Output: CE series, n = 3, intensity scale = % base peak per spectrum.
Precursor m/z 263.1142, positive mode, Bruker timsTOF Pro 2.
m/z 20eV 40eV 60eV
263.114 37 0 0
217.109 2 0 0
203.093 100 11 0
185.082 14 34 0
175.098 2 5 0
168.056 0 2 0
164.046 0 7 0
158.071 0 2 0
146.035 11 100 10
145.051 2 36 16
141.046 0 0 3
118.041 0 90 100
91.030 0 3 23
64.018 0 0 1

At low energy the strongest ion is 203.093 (C10H11N4O+), but at high energy 118.041 (C6H4N3+) outgrows it.
ADDUCT: [M+H]+
FRAGMENTS: 203.093 C10H11N4O+; 185.082 C10H9N4+; 146.035 C7H4N3O+; 145.051 C7H5N4+; 118.041 C6H4N3+
FORMULA: C12H14N4O3
SMILES: CCC(NC(=O)c1ccnc2[nH]cnc12)C(=O)OC
NAME: methyl 2-({3H-imidazo[4,5-b]pyridin-7-yl}formamido)butanoate
